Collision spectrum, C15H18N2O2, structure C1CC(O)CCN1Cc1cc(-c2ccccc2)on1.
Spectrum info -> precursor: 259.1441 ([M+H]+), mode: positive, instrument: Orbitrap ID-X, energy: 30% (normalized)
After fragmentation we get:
44.049 6
96.080 16
114.091 100
241.133 8
259.144 16
